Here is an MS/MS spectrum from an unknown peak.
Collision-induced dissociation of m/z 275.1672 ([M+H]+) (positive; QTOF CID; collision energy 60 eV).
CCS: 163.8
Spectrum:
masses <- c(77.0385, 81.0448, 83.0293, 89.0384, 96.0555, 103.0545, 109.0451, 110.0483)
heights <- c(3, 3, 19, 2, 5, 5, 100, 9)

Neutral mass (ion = [M+H]+): 275.1672 - 1.0073 = 274.1599 Da.
Considering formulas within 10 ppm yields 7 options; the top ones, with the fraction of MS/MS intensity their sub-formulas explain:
C15H19FN4 +2.0 ppm, 94%
C12H20F2N4O -2.2 ppm, 95%
C14H23FO4 +6.9 ppm, 16%
C10H22N6OS +8.5 ppm, 26%
Parsimony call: C15H19FN4 (+2.0 ppm, RDBE 8) beats C12H20F2N4O, which covers the fragments equally but needs more heteroatom kinds.
Peak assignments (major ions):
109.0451 C7H6F+, loss of C8H14N4; fluorobenzyl
96.0555 C4H6N3+, loss of C11H14FN
Annotated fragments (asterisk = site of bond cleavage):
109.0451 *C(*)c1ccc(F)cc1
96.0555 *c1nccc(N)n1
Solution: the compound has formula C15H19FN4 and SMILES CC(C)C(NCc1nccc(N)n1)c1ccc(F)cc1.
This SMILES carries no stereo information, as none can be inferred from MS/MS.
